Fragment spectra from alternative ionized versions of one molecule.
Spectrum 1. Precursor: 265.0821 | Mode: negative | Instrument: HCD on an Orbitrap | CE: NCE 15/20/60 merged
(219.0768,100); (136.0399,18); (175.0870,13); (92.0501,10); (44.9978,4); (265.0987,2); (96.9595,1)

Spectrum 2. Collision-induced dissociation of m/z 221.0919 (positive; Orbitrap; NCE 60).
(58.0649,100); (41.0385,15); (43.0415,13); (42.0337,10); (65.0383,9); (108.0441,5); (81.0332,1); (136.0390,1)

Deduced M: 220.0839 from 265.0821 as [M+HCOO]-; 220.0846 from 221.0919 as [M+H]+.
Deduce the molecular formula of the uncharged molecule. C11H12N2O3. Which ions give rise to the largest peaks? from the [M+HCOO]- precursor, 219.0768 C11H11N2O3-; 175.0870 C10H11N2O-; 136.0399 C7H6NO2-; 92.0501 C6H6N-; 44.9978 CHO2-. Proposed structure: O=C(Nc1ccc(C(=O)O)cc1)NC1CC1.
